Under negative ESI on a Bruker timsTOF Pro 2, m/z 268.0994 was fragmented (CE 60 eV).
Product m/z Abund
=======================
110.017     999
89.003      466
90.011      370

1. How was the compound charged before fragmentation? [M-H]-
2. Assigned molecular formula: C13H16FNO4
3. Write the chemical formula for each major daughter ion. 110.017 C6H3FO-; 90.011 C6H2O-; 89.003 C6HO-
4. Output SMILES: COc1cc(C(=O)NCC(C)(C)C(=O)O)ccc1F
